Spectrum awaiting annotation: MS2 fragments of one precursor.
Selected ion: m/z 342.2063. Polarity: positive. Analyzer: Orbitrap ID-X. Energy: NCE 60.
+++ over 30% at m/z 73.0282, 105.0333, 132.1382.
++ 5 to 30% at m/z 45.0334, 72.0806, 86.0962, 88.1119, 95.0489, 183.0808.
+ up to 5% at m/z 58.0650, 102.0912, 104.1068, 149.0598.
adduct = [M]+
formula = C21H28NO3+
smiles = CC[N+](C)(CC)CCOC(=O)C(O)(c1ccccc1)c1ccccc1
name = Methylbenactyzium
